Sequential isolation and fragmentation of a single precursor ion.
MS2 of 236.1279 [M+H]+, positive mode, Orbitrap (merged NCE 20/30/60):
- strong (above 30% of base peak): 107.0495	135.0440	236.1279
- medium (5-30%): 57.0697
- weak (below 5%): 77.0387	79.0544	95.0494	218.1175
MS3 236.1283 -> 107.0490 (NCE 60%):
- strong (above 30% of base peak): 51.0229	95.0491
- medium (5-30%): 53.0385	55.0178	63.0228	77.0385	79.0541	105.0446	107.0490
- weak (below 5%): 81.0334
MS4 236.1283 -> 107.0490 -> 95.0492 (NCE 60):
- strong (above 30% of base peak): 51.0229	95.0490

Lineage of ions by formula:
C13H18NO3+ -(C6H11NO2)-> C7H7O+ -(C)-> C6H7O+
formula	C13H17NO3
smiles	CC(C)(C)C(=O)NCc1ccc(C(=O)O)cc1
name	4-[(2,2-DIMETHYLPROPANAMIDO)METHYL]BENZOIC ACID
